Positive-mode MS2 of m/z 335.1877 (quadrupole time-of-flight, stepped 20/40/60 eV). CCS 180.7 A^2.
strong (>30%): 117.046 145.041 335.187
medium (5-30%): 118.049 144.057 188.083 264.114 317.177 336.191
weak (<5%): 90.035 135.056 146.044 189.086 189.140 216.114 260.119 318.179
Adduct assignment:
[M+H]+
Calc. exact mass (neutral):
334.1794
What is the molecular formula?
C20H22N4O
List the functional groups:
amide; aniline nitrogen; benzene ring; pyridine; piperazine
Enter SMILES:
CCC1CN(c2ccccc2)CCN1C(=O)c1ccc2cc[nH]c2n1
